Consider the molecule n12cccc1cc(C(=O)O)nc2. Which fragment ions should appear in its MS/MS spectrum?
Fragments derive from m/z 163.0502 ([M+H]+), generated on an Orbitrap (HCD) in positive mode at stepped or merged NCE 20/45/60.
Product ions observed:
63.023 29
90.034 42
107.060 6
108.044 9
117.044 64
135.055 38
145.040 12
163.050 100
